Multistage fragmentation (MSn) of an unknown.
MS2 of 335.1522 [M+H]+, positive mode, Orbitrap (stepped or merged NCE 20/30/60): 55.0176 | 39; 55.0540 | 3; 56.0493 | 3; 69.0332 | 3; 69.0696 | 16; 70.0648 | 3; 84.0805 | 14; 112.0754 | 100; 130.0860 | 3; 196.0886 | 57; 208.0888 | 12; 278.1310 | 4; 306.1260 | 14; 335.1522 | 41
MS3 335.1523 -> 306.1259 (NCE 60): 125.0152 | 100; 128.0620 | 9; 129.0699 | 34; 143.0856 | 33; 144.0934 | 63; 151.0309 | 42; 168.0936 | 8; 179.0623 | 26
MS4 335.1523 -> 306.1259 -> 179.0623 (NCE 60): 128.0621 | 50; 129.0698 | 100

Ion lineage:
C18H24ClN2O2+ -(CH3N)-> C17H21ClNO2+ -(C6H9NO2)-> C11H12Cl+
formula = C18H23ClN2O2
smiles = CC1(C(=O)N2CCC(c3cccc(Cl)c3)CC2)CCC(=O)NC1
